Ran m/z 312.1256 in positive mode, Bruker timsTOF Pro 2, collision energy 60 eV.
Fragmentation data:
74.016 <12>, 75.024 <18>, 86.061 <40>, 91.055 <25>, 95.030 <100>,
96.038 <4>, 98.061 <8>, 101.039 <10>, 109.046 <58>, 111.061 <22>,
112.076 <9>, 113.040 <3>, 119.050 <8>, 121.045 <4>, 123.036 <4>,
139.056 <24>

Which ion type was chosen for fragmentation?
[M+H]+
Possible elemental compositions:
C15H18FNO5 (+4.6 ppm), C17H23Cl2N (-7.8 ppm), C9H19FN5O4P (+7.9 ppm), C18H17NO4 (+8.2 ppm); 35 CHNOPSFCl formulas within 10 ppm
Deduce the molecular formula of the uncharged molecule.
C15H18FNO5
Can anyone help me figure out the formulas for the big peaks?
139.056 C8H8FO+, 111.061 C7H8F+, 109.046 C7H6F+, 95.030 C6H4F+, 86.061 C4H8NO+
Propose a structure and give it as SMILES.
CC(Oc1cccc(F)c1)C(=O)N1CCOCC1CC(=O)O
